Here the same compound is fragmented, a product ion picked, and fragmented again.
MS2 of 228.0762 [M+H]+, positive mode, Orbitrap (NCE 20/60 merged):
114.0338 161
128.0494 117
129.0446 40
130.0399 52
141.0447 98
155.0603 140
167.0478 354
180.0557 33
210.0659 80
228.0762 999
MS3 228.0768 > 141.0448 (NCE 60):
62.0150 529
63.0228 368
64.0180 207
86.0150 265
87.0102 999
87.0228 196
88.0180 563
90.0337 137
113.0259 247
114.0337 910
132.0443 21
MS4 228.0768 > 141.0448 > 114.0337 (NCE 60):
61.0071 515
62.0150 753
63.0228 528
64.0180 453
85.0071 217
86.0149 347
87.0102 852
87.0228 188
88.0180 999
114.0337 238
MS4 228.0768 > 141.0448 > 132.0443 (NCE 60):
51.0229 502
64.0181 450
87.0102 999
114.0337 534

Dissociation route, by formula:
C12H10N3O2+ -(C3H5NO2)-> C9H5N2+ -(CHN)-> C8H4N+
Q: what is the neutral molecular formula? C12H9N3O2. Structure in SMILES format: Cc1cc(C(=O)O)nn1-c1cccc(C#N)c1.
